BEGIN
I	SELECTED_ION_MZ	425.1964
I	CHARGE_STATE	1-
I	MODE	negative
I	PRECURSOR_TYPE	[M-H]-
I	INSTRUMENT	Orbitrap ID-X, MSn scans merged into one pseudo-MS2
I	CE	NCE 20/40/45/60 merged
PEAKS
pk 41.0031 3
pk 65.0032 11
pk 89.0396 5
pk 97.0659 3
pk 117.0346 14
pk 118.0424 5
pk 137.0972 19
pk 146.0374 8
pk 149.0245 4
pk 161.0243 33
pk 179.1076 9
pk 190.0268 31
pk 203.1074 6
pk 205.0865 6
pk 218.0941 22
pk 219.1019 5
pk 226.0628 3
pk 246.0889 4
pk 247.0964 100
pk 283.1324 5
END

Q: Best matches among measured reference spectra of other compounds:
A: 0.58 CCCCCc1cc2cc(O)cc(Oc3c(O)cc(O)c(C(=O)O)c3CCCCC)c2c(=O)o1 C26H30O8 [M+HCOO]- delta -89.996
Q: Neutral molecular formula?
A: C25H30O6
Q: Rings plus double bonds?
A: 11
Q: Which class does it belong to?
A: Phenylpropanoids and polyketides / Isocoumarins and derivatives
Q: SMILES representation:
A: C(C)CCCc1cc(O)cc(O)c1Oc1cc(O)cc2cc(CCCCC)oc(=O)c12
Q: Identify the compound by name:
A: 8-(2,4-dihydroxy-6-pentylphenoxy)-6-hydroxy-3-pentyl-1H-isochromen-1-one
